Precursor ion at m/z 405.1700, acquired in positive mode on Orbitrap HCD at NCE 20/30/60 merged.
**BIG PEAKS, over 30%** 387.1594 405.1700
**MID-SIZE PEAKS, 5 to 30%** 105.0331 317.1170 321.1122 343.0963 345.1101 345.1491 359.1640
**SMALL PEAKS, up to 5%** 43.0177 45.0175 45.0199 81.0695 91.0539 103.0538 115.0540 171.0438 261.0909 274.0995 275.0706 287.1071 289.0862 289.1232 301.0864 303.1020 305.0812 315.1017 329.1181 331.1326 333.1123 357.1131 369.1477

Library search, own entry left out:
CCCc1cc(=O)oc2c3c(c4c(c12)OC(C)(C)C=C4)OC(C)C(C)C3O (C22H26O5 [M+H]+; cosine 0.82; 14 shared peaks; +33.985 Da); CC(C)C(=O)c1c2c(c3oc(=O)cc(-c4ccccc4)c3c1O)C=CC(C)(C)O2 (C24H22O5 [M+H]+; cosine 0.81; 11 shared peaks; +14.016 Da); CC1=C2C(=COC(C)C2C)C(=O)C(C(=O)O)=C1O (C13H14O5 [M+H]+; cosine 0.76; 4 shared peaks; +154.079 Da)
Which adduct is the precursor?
[M+H]+
Possible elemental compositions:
C15H28ClF3N4OS (+0.7 ppm), C25H24O5 (+0.9 ppm), C13H24F4N6O2S (+2.4 ppm), C13H28N2O12 (-3.7 ppm); 72 CHNOPSFCl formulas within 5 ppm
Formula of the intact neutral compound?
C25H24O5
MS2 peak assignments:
387.1594 C25H23O4+, 359.1640 C24H23O3+, 345.1491 C23H21O3+, 343.0963 C22H15O4+, 317.1170 C21H17O3+
Proposed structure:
CCC(C)C(=O)c1c2c(c3oc(=O)cc(-c4ccccc4)c3c1O)C=CC(C)(C)O2
What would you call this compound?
MAB5
Source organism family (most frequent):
Calophyllaceae
